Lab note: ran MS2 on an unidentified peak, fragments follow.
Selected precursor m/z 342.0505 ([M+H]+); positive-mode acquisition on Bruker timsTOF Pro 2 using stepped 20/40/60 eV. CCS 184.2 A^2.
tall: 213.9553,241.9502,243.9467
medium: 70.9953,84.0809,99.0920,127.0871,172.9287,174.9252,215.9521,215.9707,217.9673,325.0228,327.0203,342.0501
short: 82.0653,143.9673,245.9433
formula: C14H16ClN3OS2
smiles: Cc1nc(-c2ccc(Cl)s2)sc1C(=O)N1CCCC(N)C1
name: 1-[2-(5-chlorothiophen-2-yl)-4-methyl-1,3-thiazole-5-carbonyl]piperidin-3-amine
